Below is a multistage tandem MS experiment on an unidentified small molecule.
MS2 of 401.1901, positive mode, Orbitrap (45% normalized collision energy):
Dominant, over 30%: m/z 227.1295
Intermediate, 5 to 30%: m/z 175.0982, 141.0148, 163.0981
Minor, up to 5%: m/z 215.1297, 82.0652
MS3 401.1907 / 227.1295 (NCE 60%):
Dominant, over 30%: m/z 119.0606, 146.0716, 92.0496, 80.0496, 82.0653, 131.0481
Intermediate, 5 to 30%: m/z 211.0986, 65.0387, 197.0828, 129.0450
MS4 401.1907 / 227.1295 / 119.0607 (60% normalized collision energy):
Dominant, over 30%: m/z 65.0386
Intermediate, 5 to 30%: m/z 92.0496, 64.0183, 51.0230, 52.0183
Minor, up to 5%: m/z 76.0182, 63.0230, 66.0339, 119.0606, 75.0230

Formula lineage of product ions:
C20H23F2N6O+, minus C7H8F2N2O gives C13H15N4+
Anyone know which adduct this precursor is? [M+H]+. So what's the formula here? C20H22F2N6O. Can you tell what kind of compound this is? Benzene and substituted derivatives / Benzoic acids and derivatives. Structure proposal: CCc1c[nH]c2ncnc(N3CCC(N)(CNC(=O)c4ccc(F)cc4F)C3)c12.
